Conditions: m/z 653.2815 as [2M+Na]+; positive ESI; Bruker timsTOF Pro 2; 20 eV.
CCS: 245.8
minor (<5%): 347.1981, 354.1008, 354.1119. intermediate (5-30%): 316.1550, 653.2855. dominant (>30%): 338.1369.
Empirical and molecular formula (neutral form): C18H21NO4
Precursor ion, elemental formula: C36H42N2NaO8+
